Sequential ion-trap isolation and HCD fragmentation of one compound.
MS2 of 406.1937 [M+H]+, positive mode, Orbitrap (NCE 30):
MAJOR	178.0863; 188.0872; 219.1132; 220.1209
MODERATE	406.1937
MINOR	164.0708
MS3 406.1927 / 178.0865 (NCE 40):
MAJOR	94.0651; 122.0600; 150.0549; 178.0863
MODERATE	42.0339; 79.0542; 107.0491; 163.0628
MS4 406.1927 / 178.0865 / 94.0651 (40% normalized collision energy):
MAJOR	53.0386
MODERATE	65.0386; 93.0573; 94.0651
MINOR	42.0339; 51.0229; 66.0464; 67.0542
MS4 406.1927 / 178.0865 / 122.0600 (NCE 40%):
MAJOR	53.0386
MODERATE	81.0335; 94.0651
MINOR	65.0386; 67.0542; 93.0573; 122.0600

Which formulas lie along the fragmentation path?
C24H25FN3O2+, minus C14H13FN2 gives C10H12NO2+, minus C4H4O2 gives C6H8N+
C24H25FN3O2+, minus C14H13FN2 gives C10H12NO2+, minus C3H4O gives C7H8NO+
Q: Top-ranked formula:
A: C24H24FN3O2
Q: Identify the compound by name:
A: Adoprazine
Q: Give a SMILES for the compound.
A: Fc1ccc(-c2cncc(CN3CCN(c4cccc5c4OCCO5)CC3)c2)cc1
